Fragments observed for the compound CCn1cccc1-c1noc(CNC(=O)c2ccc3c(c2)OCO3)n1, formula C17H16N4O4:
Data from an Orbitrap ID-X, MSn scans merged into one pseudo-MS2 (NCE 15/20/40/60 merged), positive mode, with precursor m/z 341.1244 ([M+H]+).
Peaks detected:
```
x=65.038 y=0.66
x=80.049 y=0.16
x=95.073 y=0.14
x=121.028 y=0.26
x=136.087 y=0.45
x=149.023 y=1.00
x=178.050 y=0.11
x=206.045 y=0.45
```
